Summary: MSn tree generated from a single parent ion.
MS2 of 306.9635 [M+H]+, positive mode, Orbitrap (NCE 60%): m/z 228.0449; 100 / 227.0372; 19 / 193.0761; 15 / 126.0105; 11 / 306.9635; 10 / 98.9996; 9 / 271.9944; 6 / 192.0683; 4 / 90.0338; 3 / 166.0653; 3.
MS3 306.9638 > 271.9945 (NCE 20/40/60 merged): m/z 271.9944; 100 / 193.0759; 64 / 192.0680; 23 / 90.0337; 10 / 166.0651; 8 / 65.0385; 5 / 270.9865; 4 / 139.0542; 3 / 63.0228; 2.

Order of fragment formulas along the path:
C13H9BrClN2+ -(Cl)-> C13H9BrN2+
- Formula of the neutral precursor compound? C13H8BrClN2
- SMILES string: Clc1ccc2nc(-c3cccc(Br)c3)[nH]c2c1
